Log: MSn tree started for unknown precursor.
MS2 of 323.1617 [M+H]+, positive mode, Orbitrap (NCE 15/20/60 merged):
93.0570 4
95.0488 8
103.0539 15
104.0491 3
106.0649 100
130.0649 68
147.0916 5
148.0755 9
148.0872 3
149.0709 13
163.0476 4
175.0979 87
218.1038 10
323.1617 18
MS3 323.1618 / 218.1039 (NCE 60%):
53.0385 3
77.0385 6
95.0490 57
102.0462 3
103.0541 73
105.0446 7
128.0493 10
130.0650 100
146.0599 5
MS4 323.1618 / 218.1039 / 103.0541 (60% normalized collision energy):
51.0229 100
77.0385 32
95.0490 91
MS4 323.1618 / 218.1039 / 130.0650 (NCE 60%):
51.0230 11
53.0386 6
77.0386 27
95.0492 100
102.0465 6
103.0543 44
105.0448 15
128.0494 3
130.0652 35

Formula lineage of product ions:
C17H19N6O+, minus C7H7N gives C10H12N5O+
- Determine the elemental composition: C17H18N6O
- 2D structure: O=C(NCCc1ccncc1)NCc1cn(-c2ccccc2)nn1
